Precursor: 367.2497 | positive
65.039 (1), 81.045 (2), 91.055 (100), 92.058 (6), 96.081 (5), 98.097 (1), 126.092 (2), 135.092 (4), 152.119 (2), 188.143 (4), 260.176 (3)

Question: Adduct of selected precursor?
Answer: [M+H]+
Question: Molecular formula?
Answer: C22H30N4O
Question: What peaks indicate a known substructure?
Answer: 91.055 = benzyl/tropylium
Question: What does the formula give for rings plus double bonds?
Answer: 10
Question: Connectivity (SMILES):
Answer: CC1(C(=O)N2CCCC(c3ccn[nH]3)C2)CCN(Cc2ccccc2)CC1
Question: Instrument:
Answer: Bruker timsTOF Pro 2
Question: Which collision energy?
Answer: 60 eV
Question: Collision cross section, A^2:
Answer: 186.1
